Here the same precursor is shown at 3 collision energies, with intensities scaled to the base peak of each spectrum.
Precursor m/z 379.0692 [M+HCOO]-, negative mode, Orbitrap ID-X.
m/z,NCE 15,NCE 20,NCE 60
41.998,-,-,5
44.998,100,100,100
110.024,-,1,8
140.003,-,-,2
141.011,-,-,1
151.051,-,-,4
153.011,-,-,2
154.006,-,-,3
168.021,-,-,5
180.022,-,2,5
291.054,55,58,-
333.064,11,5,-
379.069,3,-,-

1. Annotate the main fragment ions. 333.064 C16H14ClN2O4-; 291.054 C14H12ClN2O3-
2. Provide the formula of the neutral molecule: C16H15ClN2O4
3. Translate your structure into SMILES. O=C(NCCN1Cc2cc(Cl)ccc2OCC1=O)c1ccoc1
